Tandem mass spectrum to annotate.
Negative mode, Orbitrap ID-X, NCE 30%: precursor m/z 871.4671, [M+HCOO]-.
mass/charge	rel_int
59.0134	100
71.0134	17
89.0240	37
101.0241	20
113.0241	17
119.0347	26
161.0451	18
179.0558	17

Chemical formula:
C43H70O15
Key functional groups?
ester, alcohol, glycoside, steroid-type tetracycle
Connectivity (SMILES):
CC(=O)OC1C(OC2CCC34CC35CCC3(C)C(C6(C)CCC(C(C)(C)O)O6)C(O)CC3(C)C5CC(OC3OC(CO)C(O)C(O)C3O)C4C2(C)C)OCC(O)C1O
What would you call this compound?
Astragaloside II
